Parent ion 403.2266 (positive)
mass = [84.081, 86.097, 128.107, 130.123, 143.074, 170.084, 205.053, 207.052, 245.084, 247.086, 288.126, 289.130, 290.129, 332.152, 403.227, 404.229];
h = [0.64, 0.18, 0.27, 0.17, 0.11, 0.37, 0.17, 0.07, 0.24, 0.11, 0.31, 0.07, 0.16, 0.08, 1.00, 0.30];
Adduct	[M+H]+
Formula	C22H31ClN4O
Rdbe	9
Groups	alcohol, tertiary amine, benzene ring, pyrazole, aryl chloride
Smiles	c1nn(-c2ccccc2Cl)c2c1CN(CC(O)CN(C)C1CC1)CC(C)(C)C2
Instrument	Bruker timsTOF Pro 2
Collision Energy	stepped 20/40/60 eV
Ccs	198.6
